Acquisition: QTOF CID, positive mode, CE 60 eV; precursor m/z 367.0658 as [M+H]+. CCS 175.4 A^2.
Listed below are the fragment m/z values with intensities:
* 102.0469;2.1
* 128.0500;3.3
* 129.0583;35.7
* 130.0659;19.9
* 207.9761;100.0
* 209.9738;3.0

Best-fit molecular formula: C16H19BrN2O3
What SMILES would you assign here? O=C(Cc1c[nH]c2cc(Br)ccc12)NC1(CO)CCOCC1
Name: 2-(6-bromo-1H-indol-3-yl)-N-[4-(hydroxymethyl)oxan-4-yl]acetamide
